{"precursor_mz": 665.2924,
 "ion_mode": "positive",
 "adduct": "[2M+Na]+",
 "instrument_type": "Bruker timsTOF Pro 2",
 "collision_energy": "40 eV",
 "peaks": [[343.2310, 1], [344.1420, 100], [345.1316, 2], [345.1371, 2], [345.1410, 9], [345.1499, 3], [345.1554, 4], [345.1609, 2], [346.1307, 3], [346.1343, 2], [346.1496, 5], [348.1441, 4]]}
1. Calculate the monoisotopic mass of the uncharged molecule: 321.1511
2. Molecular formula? C16H23N3O2S
